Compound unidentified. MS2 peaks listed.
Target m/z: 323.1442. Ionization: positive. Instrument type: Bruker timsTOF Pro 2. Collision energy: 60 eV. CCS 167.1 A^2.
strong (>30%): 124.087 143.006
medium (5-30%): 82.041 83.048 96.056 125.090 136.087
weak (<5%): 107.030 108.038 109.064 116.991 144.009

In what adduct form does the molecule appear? [M+H]+
What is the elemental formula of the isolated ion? C16H21ClFN4+
Peak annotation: 143.006 C7H5ClF+; 124.087 C6H10N3+; 82.041 C3H4N3+
m/z 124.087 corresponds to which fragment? C6H10N3+
What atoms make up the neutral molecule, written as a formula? C16H20ClFN4
Can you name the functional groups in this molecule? secondary amine; benzene ring; aryl fluoride; aryl chloride
Which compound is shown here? [1-(3-chloro-2-fluorophenyl)propyl]({5H,6H,7H,8H-[1,2,4]triazolo[4,3-a]pyridin-3-yl}methyl)amine
Write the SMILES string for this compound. CCC(NCc1nnc2n1CCCC2)c1cccc(Cl)c1F
